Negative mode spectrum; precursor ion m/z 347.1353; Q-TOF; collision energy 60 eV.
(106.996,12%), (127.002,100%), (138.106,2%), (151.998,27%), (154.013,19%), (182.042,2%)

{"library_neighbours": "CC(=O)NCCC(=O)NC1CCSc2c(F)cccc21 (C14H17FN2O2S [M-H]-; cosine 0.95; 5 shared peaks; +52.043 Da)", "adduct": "[M-H]-", "candidate_formulas": "C17H21FN4OS (+1.6 ppm), C14H22F2N4O2S (-1.7 ppm), C13H21FN4O6 (-5.6 ppm), C13H27ClF2N2O2S (-6.9 ppm), C13H23F3O7 (+8.6 ppm); 68 CHNOPSFCl formulas within 10 ppm", "formula": "C17H21FN4OS", "fragments": "154.013 C7H5FNS-; 151.998 C7H3FNS-; 127.002 C6H4FS-; 106.996 C6H3S-", "smiles": "Cc1[nH]ncc1CCCNC(=O)NC1CCSc2c(F)cccc21"}
